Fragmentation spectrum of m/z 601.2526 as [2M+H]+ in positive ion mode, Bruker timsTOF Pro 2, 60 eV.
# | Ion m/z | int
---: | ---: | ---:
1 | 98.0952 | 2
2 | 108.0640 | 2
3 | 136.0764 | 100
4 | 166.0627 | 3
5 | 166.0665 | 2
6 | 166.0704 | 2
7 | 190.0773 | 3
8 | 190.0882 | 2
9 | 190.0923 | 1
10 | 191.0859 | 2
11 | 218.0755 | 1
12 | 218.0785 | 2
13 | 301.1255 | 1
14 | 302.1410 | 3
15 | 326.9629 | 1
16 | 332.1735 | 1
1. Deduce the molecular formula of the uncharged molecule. C15H16N4O3
2. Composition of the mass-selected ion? C30H33N8O6+
3. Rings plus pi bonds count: 10
4. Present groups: amide, lactam, methoxy, benzene ring, pyrazole
5. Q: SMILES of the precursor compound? COc1ccc(N2CC(C(=O)Nc3cn[nH]c3)CC2=O)cc1
